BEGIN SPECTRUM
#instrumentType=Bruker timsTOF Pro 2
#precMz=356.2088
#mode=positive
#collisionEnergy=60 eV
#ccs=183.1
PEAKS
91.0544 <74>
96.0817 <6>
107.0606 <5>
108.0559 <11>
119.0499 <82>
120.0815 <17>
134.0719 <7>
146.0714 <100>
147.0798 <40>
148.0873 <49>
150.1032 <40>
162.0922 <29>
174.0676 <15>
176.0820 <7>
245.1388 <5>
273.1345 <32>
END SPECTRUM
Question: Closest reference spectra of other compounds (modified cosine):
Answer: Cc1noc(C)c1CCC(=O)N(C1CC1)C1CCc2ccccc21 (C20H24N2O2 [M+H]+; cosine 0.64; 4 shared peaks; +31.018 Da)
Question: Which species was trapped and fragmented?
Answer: [M+H]+
Question: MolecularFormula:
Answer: C19H25N5O2
Question: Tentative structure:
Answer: CN(C)Cc1ccccc1C(=O)NC1CCCN(c2ccn(C)n2)C1=O
